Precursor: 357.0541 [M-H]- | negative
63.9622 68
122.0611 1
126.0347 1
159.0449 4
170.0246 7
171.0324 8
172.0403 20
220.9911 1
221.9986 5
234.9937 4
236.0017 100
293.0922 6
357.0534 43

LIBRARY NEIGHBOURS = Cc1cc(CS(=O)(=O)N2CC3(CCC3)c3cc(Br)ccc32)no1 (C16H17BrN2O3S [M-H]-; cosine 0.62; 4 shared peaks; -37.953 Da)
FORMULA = C17H14N2O5S
RDBE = 12
CLASS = Naphthalenes / Naphthalene sulfonic acids and derivatives
GROUPS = phenol; sulfonic acid; benzene ring
SMILES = c1cc(O)c(N=Nc2c(O)cc(S(=O)(=O)O)c3ccccc23)cc1C
NAME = Calmagite
INSTRUMENT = Orbitrap ID-X
COLLISION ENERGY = 30% (normalized)
